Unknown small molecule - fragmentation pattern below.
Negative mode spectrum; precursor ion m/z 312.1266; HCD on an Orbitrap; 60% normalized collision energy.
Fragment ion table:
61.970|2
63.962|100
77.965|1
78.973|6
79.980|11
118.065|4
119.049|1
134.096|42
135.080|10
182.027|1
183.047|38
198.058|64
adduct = [M-H]-
formula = C15H23NO4S
smiles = CCCCC(NS(=O)(=O)c1ccc(C(C)C)cc1)C(=O)O
